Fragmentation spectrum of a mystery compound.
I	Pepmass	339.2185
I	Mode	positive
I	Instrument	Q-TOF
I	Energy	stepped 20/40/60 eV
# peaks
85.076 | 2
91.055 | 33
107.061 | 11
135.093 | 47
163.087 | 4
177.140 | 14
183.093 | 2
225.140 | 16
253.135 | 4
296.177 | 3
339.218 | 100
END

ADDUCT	[M+H]+
NEUTRAL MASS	338.2107
PRECURSOR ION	C20H27N4O+
FORMULA	C20H26N4O
GROUPS	amide; tertiary amine; benzene ring; piperazine; pyrazole
SMILES	O=C(Cc1cnn2c1CCCC2)N1CCN(Cc2ccccc2)CC1
